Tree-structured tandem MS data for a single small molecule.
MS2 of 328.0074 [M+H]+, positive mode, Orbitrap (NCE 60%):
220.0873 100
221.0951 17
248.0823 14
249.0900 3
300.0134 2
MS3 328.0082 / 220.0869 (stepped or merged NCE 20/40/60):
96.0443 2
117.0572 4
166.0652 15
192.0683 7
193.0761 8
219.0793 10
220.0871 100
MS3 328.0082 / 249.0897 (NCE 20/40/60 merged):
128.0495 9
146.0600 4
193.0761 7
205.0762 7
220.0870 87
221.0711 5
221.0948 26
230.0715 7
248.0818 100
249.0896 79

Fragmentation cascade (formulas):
C15H11BrN3O+, minus CHBrO gives C14H10N3+
C15H11BrN3O+, minus Br gives C15H11N3O+
- what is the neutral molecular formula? C15H10BrN3O
- Output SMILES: O=C1Cc2c([nH]c3ccc(Br)cc23)-c2ncccc2N1
- Compound: 1-Azakenpaullone
